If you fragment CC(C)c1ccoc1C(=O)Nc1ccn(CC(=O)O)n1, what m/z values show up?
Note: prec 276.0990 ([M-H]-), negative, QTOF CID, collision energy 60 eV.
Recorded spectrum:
83.0497 = 898; 93.0340 = 78; 94.0416 = 150; 108.0173 = 87; 108.0205 = 57;
109.0153 = 20; 109.0660 = 999
Collision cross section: 177.9
